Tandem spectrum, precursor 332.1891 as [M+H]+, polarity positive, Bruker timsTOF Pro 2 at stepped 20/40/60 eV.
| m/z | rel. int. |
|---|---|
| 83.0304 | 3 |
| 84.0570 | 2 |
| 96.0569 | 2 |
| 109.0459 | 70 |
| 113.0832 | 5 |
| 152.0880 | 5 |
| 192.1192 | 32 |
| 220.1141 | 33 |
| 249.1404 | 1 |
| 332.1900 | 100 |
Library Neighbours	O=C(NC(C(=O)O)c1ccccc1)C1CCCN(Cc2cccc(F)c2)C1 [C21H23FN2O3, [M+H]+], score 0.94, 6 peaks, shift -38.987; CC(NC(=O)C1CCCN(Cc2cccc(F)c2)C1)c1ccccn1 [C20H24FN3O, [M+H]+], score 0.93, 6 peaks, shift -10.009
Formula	C17H22FN5O
Fragments	220.1141 C13H15FNO+; 192.1192 C12H15FN+; 152.0880 C9H11FN+; 113.0832 C4H9N4+; 109.0459 C7H6F+
Rdbe	9
Smiles	Cn1cnnc1CNC(=O)C1CCCN(Cc2cccc(F)c2)C1
